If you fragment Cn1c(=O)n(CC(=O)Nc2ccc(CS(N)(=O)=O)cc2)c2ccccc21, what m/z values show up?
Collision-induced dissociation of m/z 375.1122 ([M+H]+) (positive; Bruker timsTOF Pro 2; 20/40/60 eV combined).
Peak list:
#mass	norm. int.	assignment
92.049	6	C6H6N+
133.076	19	C8H9N2+
161.071	100	C9H9N2O+
189.066	26	C10H9N2O2+
294.123	4	C17H16N3O2+
375.113	3	C17H19N4O4S+
